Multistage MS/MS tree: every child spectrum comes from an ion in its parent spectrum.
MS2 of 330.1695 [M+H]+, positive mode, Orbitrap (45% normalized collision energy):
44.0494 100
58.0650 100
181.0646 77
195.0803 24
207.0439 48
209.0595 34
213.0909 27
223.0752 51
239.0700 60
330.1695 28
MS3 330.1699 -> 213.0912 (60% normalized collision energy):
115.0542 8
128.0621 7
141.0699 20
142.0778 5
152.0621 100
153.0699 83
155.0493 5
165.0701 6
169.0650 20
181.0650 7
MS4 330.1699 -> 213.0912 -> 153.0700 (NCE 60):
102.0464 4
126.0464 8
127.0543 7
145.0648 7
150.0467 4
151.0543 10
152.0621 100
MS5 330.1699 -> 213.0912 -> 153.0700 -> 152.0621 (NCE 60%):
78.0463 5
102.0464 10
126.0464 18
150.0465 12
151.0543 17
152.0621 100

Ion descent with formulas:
C19H24NO4+ -(C5H11NO2)-> C14H13O2+ -(C2H4O2)-> C12H9+ -(H)-> C12H8+
What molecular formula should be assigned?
C19H23NO4
What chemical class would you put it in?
Alkaloids and derivatives > Morphinans
Assigned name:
Sinomenine
Proposed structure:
COC1=CC2C3Cc4ccc(OC)c(O)c4C2(CCN3C)CC1=O
